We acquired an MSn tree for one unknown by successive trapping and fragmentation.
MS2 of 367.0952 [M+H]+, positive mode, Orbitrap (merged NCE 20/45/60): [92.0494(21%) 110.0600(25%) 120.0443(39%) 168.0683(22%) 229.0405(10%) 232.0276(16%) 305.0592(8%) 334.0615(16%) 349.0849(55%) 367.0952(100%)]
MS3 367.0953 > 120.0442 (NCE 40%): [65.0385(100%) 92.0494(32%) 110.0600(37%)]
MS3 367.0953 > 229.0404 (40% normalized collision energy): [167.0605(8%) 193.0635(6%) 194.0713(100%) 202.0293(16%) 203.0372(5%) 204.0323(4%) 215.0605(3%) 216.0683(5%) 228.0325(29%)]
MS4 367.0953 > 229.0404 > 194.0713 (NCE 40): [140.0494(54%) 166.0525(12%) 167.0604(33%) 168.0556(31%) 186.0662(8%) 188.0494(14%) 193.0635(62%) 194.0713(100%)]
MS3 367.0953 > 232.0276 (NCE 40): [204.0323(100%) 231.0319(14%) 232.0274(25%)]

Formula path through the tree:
C19H16ClN4O2+ -(C12H10ClN3O)-> C7H6NO+
C19H16ClN4O2+ -(C8H9NO)-> C11H7ClN3O+
{"formula": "C19H15ClN4O2", "class": "Indoles and derivatives / Pyridoindoles", "smiles": "COc1c(Cl)cc2c([nH]c3cnccc32)c1NC(=O)c1cccnc1C"}
